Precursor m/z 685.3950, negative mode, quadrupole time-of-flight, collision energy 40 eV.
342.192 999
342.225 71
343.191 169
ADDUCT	[2M-H]-
FORMULA	C18H25N5O2
